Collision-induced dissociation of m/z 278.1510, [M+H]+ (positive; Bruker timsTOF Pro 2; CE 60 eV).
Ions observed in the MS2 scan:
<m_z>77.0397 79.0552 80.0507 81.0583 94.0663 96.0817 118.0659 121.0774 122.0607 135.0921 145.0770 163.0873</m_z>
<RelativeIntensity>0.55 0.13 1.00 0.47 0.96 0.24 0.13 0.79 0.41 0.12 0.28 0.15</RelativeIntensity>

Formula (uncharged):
C14H19N3O3
Please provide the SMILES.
Cc1ncc(C(=O)NC2CC(C(=O)O)C2)c(C(C)C)n1
